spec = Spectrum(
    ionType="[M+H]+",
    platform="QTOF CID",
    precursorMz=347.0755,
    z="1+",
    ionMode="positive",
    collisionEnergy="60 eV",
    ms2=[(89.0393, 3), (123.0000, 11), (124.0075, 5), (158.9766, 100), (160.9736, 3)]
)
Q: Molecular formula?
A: C15H20Cl2N2OS
Q: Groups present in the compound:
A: amide; tertiary amine; thioether; benzene ring; piperidine; aryl chloride
Q: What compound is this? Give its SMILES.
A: CSCC(=O)NC1CCN(Cc2cc(Cl)cc(Cl)c2)CC1
Q: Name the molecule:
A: N-{1-[(3,5-dichlorophenyl)methyl]piperidin-4-yl}-2-(methylsulfanyl)acetamide
